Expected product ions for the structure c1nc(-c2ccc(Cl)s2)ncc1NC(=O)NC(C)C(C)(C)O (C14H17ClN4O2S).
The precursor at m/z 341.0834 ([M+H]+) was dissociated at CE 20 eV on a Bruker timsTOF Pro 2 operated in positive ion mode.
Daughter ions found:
above 30% of base peak:
237.9845 341.0842
5-30%:
86.0973 104.1077 212.0050
below 5%:
198.1249 323.0733
